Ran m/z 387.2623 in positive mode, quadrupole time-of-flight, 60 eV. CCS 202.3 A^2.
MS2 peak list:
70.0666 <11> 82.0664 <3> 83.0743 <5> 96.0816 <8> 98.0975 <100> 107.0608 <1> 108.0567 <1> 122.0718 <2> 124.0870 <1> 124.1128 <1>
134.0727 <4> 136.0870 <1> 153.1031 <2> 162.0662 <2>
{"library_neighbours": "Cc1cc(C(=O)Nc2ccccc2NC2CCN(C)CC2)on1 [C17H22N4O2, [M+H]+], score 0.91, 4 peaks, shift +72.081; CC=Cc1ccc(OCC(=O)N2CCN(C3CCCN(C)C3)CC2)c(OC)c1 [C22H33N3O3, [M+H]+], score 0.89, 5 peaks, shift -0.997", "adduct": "[M+H]+", "neutral_mass": "386.2543", "formula": "C19H30N8O", "fragments": "98.0975 C6H12N+; 96.0816 C6H10N+; 83.0743 C5H9N+; 70.0666 C4H8N+", "smiles": "Cc1c(C(=O)NC2CCN(C3CCN(C)CC3)CC2)nnn1-c1ccn(C)n1"}
